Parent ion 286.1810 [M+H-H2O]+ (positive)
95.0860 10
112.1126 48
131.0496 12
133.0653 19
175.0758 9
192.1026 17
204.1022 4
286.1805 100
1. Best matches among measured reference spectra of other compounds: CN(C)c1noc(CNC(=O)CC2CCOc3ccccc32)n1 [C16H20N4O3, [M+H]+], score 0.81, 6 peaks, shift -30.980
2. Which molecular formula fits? C18H25NO3
3. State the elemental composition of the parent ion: C18H24NO2+
4. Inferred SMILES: O=C(CC1CCOc2ccccc21)NCC1(O)CCCCC1
5. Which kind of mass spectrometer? Bruker timsTOF Pro 2
6. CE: 20 eV
7. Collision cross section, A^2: 166.5
